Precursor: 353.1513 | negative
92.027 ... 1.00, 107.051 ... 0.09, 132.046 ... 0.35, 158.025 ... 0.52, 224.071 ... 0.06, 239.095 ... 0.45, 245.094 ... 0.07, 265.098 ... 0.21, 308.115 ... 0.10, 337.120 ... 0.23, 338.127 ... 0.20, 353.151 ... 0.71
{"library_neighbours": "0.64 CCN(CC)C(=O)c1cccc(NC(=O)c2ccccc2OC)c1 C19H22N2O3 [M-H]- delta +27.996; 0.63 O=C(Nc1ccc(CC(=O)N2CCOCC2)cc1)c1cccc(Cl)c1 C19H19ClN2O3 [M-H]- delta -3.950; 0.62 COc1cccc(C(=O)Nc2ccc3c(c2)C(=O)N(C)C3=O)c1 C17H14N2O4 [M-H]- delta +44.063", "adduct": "[M-H]-", "candidate_formulas": "C13H22N8O2S (-0.2 ppm), C20H22N2O4 (+1.7 ppm), C10H23ClF4N6O (+7.8 ppm), C17H32ClFS2 (-9.1 ppm), C17H32Cl2OS (+9.8 ppm); 67 CHNOPSFCl formulas within 10 ppm", "formula": "C20H22N2O4", "smiles": "COc1cccc(C(=O)Nc2ccc(CC(=O)N3CCOCC3)cc2)c1", "instrument": "Bruker timsTOF Pro 2", "collision_energy": "40 eV", "ccs": "195.2"}
